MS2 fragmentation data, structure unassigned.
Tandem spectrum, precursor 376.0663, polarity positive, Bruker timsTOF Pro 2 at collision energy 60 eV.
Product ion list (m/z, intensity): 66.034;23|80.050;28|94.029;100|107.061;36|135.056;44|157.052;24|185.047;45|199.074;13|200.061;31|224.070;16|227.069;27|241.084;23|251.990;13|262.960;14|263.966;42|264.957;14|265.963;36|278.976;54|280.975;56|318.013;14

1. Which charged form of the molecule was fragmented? [M+H]+
2. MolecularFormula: C17H18BrN3O2
3. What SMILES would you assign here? Cc1ncc(C(=O)N2CC(C)(C)Oc3cc(Br)ccc32)c(C)n1
